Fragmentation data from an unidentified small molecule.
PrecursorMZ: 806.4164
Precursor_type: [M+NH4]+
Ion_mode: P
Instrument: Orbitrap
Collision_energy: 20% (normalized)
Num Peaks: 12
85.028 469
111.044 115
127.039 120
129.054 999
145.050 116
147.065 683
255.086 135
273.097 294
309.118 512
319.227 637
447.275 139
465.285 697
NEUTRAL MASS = 788.3831
PRECURSOR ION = C38H64NO17+
FORMULA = C38H60O17
CLASS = Lipids and lipid-like molecules / Prenol lipids
GROUPS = ester; alcohol; glycoside
SMILES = C=C1CC23CCC4C(C)(C(=O)OC5OC(CO)C(O)C(O)C5O)CCCC4(C)C2CCC1(OC1OC(CO)C(O)C(O)C1OC1OC(C)C(O)C(O)C1O)C3
NAME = Dulcoside A
MAIN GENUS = Stevia
